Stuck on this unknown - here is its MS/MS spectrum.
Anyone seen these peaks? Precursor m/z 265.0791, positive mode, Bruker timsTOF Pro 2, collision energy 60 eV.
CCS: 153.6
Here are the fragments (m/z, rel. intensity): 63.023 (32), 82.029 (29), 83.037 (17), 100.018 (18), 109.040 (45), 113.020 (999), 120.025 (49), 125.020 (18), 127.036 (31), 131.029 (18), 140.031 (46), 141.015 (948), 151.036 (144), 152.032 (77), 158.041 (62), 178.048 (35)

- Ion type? [M+H]+
- Monoisotopic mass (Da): 264.0710
- Peak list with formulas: 158.041 C7H6F2NO+; 141.015 C7H3F2O+; 140.031 C7H4F2N+; 120.025 C7H3FN+; 113.020 C6H3F2+; 109.040 C5H5N2O+; 63.023 C5H3+
- Identify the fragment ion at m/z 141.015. C7H3F2O+
- Elemental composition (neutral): C13H10F2N2O2
- Which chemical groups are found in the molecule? amide; methoxy; benzene ring; pyridine; aryl fluoride
- Annotated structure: COc1ccc(NC(=O)c2ccc(F)cc2F)cn1
